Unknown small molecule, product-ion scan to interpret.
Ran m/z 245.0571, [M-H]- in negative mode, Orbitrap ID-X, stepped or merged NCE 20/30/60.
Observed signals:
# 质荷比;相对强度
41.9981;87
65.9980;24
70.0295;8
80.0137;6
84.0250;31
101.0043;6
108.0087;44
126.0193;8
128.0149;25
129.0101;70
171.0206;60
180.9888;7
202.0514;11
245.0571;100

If [M-H]- is correct, the neutral compound is 245.0571 + 1.0073 = 246.0644 Da.
Of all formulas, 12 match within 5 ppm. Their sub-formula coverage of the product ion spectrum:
C12H10N2O4 +1.3 ppm, 46%
C5H16ClN4O3P -1.9 ppm, 52%
C7H13F3N2O2S -2.5 ppm, 54%
C9H11FN2O5 -3.3 ppm, 98%
Of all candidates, C9H11FN2O5 explains the product ions best (-3.3 ppm, RDBE 5).
Major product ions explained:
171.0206 C6H4FN2O3-, loss of C3H6O2 (methyl acetate or propionic acid)
129.0101 C4H2FN2O2-, loss of C5H8O3
128.0149 C5H3FNO2-, loss of C4H7NO3
108.0087 C5H2NO2-, loss of C4H8FNO3
41.9981 CNO-, loss of C8H10FNO4; cyanate
Possible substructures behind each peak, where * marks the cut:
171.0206 *C(O)C(*)n1cc(F)c(=O)[nH]c1=O
129.0101 *n1cc(F)c(=O)[nH]c1=O
Class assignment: Nucleosides, nucleotides, and analogues / 5-deoxyribonucleosides
So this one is doxifluridine, C9H11FN2O5, with SMILES c1c(F)c(=O)[nH]c(=O)n1C1OC(C)C(O)C1O.
No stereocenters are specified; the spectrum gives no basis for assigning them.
